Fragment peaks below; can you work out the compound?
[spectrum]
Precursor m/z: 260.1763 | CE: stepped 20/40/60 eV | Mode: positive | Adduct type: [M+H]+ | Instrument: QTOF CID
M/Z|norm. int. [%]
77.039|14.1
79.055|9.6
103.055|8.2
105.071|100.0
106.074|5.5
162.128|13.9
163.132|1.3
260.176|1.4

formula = C15H21N3O
smiles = CCc1nc(CN(CC)Cc2ccccc2C)no1
